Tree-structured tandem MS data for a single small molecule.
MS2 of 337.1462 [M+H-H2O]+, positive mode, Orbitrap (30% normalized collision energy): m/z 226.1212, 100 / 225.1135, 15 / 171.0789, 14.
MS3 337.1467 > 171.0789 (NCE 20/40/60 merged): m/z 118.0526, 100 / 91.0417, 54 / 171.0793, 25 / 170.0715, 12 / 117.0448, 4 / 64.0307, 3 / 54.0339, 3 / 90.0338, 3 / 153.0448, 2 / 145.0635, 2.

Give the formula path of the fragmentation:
C19H18FN4O+ -(C9H9FNO)-> C10H9N3+
1. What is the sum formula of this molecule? C19H19FN4O2
2. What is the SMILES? CCc1nc(-c2ccccc2NC(=O)C(C)Oc2ccccc2F)n[nH]1
